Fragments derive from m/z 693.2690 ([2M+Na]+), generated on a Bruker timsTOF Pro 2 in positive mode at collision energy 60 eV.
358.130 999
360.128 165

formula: C17H22ClN3O2
